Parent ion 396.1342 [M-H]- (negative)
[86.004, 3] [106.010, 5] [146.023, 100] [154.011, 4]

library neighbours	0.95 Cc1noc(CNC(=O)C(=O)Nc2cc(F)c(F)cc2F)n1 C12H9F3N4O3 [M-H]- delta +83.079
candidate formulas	C19H19F4N3O2 (+0.3 ppm), C12H25F2NO11 (+4.8 ppm), C22H16FN7 (-9.2 ppm), C21H26Cl2FNO (+9.9 ppm); 129 CHNOPSFCl formulas within 10 ppm
formula	C19H19F4N3O2
rdbe	10
groups	amide, tertiary amine, benzene ring, aryl fluoride
name	N-[2-(4-fluorophenyl)ethyl]-2-[methyl({[(2,3,4-trifluorophenyl)carbamoyl]methyl})amino]acetamide
smiles	CN(CC(=O)NCCc1ccc(F)cc1)CC(=O)Nc1ccc(F)c(F)c1F
instrument	Bruker timsTOF Pro 2
collision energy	40 eV
ccs	196.0
